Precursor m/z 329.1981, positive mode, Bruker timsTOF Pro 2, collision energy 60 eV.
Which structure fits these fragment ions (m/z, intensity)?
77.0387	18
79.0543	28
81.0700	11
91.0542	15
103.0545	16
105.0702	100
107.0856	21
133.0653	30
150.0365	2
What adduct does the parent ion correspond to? [M+H]+
Predicted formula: C18H24N4O2
Annotation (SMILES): Cc1ccc(C)c(C(=O)NC2CCCCC2n2cc(CO)nn2)c1
